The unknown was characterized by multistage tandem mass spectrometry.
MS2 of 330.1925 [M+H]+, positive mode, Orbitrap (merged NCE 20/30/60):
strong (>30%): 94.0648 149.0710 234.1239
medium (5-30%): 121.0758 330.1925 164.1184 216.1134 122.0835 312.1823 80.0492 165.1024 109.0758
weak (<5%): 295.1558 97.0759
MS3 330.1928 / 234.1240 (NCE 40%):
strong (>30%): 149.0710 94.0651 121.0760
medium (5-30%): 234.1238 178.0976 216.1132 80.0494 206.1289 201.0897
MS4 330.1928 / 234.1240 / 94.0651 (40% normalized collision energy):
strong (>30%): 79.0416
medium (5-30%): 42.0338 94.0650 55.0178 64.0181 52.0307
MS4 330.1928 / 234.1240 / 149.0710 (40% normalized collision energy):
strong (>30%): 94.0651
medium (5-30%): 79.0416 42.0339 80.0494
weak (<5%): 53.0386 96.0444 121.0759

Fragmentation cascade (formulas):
C17H24N5O2+, minus C5H8N2 gives C12H16N3O2+, minus C6H8N2O2 gives C6H8N+
C17H24N5O2+, minus C5H8N2 gives C12H16N3O2+, minus C4H7NO gives C8H9N2O+
Q: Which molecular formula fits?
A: C17H23N5O2
Q: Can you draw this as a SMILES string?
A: Cc1c(C2OCCC2NC(=O)c2ccnc(N(C)C)c2)cnn1C
